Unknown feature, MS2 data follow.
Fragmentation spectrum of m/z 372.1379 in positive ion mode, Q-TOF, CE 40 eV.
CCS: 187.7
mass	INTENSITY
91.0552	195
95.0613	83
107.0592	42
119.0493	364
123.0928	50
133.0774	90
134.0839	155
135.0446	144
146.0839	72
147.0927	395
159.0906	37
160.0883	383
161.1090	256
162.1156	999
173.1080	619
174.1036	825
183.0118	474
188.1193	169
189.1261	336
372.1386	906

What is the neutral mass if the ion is [M+H]+? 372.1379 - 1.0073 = 371.1306 Da.
Formula: C19H21N3O3S, +0.7 ppm, RDBE 11 (one of 92 candidates at 10 ppm).
Fragments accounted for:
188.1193 C11H14N3+, loss of C8H8O3S
183.0118 C8H7O3S+, loss of C11H15N3
174.1036 C10H12N3+, loss of C9H10O3S
173.1080 C11H13N2+, loss of C8H9NO3S
162.1156 C10H14N2+, loss of C9H8NO3S
160.0883 C9H10N3+, loss of C10H12O3S
147.0927 C9H11N2+, loss of C10H11NO3S
119.0493 C8H7O+, loss of C11H15N3O2S
91.0552 C7H7+, loss of C12H15N3O3S; benzyl/tropylium
So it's Cn1nccc1C1=CC2CCC(C1)N2S(=O)(=O)c1cccc2c1OCC2, which fits C19H21N3O3S.
